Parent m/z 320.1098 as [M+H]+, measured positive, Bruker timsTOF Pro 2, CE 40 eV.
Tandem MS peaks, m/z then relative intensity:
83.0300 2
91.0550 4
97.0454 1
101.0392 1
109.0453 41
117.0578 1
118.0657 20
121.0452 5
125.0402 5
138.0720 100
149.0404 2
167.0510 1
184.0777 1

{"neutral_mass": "319.1020", "precursor_ion": "C17H16F2NO3+", "fragments": "121.0452 C8H6F+; 109.0453 C7H6F+", "diagnostic_ions": "109.0453 = fluorobenzyl", "formula": "C17H15F2NO3", "rdbe": "10", "groups": "carboxylic acid, amide, benzene ring, aryl fluoride", "smiles": "O=C(Cc1cccc(F)c1)NC(Cc1ccc(F)cc1)C(=O)O"}
